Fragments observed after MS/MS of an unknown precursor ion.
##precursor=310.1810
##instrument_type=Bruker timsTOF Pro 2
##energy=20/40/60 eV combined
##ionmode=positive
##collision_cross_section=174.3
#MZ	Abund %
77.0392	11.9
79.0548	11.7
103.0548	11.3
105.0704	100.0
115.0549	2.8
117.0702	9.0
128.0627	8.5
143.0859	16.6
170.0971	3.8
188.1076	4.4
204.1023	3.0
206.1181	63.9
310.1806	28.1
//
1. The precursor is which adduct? [M+H]+
2. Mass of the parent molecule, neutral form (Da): 309.1729
3. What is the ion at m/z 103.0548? C8H7+
4. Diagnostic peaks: 77.0392 = phenyl
5. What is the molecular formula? C20H23NO2
6. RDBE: 10
7. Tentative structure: CC(c1ccccc1)N1CCC(c2ccccc2C(=O)O)CC1
8. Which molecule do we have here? 2-[1-(1-phenylethyl)piperidin-4-yl]benzoic acid
